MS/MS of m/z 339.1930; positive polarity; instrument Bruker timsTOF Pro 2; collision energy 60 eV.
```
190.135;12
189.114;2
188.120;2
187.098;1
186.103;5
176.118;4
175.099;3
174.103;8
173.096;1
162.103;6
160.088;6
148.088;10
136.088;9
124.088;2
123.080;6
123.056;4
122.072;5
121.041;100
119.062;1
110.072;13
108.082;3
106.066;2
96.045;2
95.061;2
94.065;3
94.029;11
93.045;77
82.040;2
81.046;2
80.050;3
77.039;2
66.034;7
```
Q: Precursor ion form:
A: [M+H]+
Q: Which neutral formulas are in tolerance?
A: C20H25F3O (-0.1 ppm), C18H22N6O (+0.6 ppm), C17H32ClFOS (+3.2 ppm), C17H35ClS2 (-3.4 ppm), C13H28FN4O3P (-7.6 ppm); 35 CHNOPSFCl formulas within 10 ppm
Q: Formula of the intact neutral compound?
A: C18H22N6O
Q: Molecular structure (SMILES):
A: Cc1ncncc1C(=O)N1CC(c2nc(C3CC3)n[nH]2)C(C2CC2)C1
